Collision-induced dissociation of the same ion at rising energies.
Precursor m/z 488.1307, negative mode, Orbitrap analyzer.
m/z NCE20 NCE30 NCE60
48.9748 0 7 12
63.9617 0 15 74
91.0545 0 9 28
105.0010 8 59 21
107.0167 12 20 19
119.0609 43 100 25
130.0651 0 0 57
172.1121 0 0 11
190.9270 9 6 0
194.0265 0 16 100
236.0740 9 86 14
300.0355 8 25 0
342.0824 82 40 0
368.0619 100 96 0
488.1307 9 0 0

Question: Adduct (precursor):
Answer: [M-H]-
Question: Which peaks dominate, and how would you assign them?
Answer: 368.0619 C16H18NO5S2-; 342.0824 C15H20NO4S2-; 300.0355 C12H14NO4S2-; 236.0740 C12H14NO2S-; 119.0609 C7H7N2-; 107.0167 C3H7O2S-; 105.0010 C3H5O2S-; 63.9617 O2S-
Question: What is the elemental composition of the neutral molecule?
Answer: C23H27N3O5S2
Question: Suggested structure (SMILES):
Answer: CCCS(=O)(=O)c1c(S(=O)(=O)CCC)c2c(C)cccn2c1C(=O)NN=Cc1ccccc1
